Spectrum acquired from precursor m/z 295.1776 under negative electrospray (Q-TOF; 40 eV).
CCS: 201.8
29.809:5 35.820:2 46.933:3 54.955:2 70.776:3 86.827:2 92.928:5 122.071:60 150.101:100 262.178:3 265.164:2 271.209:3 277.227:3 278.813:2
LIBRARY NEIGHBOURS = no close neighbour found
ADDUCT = [M-H]-
NEUTRAL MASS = 296.1848
FORMULA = C14H24N4O3
FRAGMENTS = 122.071 C6H8N3-
GROUPS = alcohol, methoxy, urea, pyrazole
SMILES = COCCC(CO)NC(=O)Nc1cc(C2CCC2)nn1C
NAME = 1-(3-cyclobutyl-1-methyl-1H-pyrazol-5-yl)-3-(1-hydroxy-4-methoxybutan-2-yl)urea
